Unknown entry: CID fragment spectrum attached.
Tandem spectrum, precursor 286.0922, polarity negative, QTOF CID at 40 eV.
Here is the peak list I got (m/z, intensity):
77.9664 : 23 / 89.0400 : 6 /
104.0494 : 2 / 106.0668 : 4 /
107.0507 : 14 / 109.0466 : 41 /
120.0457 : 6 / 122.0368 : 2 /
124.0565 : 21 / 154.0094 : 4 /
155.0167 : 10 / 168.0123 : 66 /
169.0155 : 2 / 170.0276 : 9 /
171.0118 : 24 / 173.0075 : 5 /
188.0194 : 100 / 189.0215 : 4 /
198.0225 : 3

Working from [M-H]-: M = 286.0922 + 1.0073 = 287.0995 Da.
Neutral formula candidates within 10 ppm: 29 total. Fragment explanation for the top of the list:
C11H12F3N5O +0.3 ppm, 89%
C13H18FNO3S +1.2 ppm, 97%
C14H11F2N5 +4.3 ppm, 84%
C16H17NO2S +5.1 ppm, 79%
Evidence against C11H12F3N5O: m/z 77.9664 is matched only by NO2S- from C13H18FNO3S.
Looks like C13H18FNO3S is the answer: fragments fit, +1.2 ppm, RDBE 5.
Taking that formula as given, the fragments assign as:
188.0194 C7H7FNO2S-, loss of C6H10O
173.0075 C7H6FO2S-, loss of C6H11NO
170.0276 C7H8NO2S-, loss of C6H9FO
168.0123 C7H6NO2S-, loss of C6H11FO
155.0167 C7H7O2S-, loss of C6H10FNO
109.0466 C7H6F-, loss of C6H11NO3S
89.0400 C7H5-, loss of C6H12FNO3S
77.9664 NO2S-, loss of C13H17FO
Here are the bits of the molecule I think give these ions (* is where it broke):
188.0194 *NS(=O)(=O)c1ccc(C)cc1F
173.0075 *S(=O)(=O)c1ccc(C)cc1F
170.0276 *NS(=O)(=O)c1ccc(C)cc1*
168.0123 *NS(=O)(=O)c1ccc(C)cc1*
This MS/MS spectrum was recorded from c1cc(C)cc(F)c1S(=O)(=O)NCC1CCCC1O, which has the formula C13H18FNO3S.
The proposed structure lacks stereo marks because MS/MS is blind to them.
